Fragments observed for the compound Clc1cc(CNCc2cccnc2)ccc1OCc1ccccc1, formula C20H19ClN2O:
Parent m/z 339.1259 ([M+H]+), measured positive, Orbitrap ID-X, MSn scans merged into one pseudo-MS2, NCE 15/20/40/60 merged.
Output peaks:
strong (>30%): 91.054
medium (5-30%): 65.038 231.057 339.126
weak (<5%): 51.023 63.023 94.065 246.068
